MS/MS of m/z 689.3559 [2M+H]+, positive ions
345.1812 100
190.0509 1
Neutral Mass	344.1736
Formula	C19H24N2O4
Fragments	345.1812 C19H25N2O4+
Smiles	O=C1NCCOc2ccc(C(=O)N3CCC4(CCOCC4)CC3)cc21
Instrument	Bruker timsTOF Pro 2
Collision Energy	40 eV
Ccs	263.2
